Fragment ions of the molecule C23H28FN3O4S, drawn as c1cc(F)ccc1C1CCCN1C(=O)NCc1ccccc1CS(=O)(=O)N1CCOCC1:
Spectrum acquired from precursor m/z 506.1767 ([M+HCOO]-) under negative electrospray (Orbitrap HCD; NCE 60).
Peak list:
s >30%: 44.998	63.962	64.970	150.023. w <5%: 86.061	41.998.
